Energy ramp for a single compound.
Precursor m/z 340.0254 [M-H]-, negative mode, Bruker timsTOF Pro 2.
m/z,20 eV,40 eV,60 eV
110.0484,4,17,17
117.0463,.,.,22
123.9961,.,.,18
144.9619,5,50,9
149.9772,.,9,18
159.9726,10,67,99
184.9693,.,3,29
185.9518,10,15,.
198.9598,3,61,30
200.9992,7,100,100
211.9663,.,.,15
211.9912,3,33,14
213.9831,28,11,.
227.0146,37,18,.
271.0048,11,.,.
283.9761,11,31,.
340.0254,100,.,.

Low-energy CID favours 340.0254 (C14H12Cl2N3O3-), whereas high-energy CID favours 200.9992 (C8H7Cl2N2-).
Q: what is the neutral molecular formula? C14H13Cl2N3O3
Annotation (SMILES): Cc1noc(C)c1N(C)C(=O)C(=O)Nc1ccc(Cl)c(Cl)c1
